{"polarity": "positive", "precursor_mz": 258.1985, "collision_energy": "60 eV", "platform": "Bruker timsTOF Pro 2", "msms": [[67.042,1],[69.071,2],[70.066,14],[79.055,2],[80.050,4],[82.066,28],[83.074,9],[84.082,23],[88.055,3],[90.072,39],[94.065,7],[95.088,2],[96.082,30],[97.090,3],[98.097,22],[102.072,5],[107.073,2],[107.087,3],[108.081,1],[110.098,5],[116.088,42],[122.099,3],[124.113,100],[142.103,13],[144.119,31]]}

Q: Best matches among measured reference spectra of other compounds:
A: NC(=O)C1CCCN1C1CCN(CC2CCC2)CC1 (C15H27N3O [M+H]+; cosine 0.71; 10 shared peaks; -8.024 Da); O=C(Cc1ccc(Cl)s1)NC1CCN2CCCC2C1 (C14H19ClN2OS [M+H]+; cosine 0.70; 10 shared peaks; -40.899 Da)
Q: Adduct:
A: [M+H]+
Q: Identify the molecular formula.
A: C13H24FN3O
Q: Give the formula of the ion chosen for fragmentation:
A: C13H25FN3O+
Q: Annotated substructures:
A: amide, tertiary amine, piperidine, pyrrolidine
Q: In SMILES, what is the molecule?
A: NC(=O)C1CCCN1C1CCN(CCCF)CC1
Q: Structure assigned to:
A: 1-[1-(3-fluoropropyl)piperidin-4-yl]pyrrolidine-2-carboxamide
